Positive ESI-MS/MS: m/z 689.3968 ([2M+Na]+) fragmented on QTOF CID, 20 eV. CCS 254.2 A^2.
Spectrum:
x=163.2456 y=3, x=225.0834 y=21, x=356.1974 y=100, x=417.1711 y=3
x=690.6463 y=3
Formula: C18H27N3O3
Rdbe: 7
